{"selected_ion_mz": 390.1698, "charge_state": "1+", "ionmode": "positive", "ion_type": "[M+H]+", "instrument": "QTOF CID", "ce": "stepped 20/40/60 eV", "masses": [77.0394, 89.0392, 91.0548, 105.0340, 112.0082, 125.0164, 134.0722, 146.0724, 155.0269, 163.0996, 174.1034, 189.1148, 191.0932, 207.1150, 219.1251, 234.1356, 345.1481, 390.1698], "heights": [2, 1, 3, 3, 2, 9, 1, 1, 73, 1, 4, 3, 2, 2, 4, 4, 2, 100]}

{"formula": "C19H24ClN5O2", "smiles": "COc1cc(CNC2CCN(c3nc(C(N)=O)nc(C)c3C)C2)ccc1Cl"}
